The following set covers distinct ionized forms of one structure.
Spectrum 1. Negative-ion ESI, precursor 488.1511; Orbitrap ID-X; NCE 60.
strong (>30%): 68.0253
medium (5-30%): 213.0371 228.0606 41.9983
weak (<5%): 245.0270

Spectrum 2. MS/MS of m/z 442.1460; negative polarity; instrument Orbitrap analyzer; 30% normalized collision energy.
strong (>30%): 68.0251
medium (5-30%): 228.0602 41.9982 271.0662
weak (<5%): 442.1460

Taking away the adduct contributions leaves 443.1529 from 488.1511 as [M+HCOO]-; 443.1533 from 442.1460 as [M-H]-.
FORMULA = C23H21N7OS
FRAGMENTS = from the [M-H]- precursor, 271.0662 C13H11N4OS-; 228.0602 C12H10N3S-; 68.0251 C2H2N3-; 41.9982 CNO-
SMILES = Cc1nn(C)c2nc(-c3cccs3)cc(C(=O)NCc3ccccc3Cn3cncn3)c12
